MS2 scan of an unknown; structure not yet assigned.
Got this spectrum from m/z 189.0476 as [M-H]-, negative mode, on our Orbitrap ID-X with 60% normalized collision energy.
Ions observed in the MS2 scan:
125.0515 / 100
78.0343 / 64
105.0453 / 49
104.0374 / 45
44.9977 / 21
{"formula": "C7H8F2N2O2", "smiles": "Cc1cc(C(F)F)nn1CC(=O)O"}
